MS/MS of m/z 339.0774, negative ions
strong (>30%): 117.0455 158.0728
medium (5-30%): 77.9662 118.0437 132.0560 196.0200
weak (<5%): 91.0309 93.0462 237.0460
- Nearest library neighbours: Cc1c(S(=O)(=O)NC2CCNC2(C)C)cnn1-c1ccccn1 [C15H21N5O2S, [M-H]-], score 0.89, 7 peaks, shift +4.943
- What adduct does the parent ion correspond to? [M-H]-
- Formula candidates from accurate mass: C13H13F5N2O3 (+0.1 ppm), C14H22Cl2O5 (+0.7 ppm), C13H16N4O5S (+1.6 ppm); 101 CHNOPSFCl formulas within 10 ppm
- Anyone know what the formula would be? C13H16N4O5S
- Can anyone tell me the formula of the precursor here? C13H15N4O5S-
- Proposed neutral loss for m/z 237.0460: C4H6O3
- Double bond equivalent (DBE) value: 8
- Which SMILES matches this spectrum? O=S(=O)(NC(CCO)C(=O)O)c1cnn(-c2ccccn2)c1C
- Compound: (2R)-4-hydroxy-2-[5-methyl-1-(pyridin-2-yl)-1H-pyrazole-4-sulfonamido]butanoic acid
- MS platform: Bruker timsTOF Pro 2
- CE: 60 eV
- Collision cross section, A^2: 178.9
